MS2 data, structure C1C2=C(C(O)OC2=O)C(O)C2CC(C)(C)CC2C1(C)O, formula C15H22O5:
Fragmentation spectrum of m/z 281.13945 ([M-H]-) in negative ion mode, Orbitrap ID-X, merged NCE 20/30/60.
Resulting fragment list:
# m/z  intensité
69.03423  637
113.02413  999
191.14361  70
201.12779  110
219.13815  856
237.14868  140
263.12752  553
281.13799  335
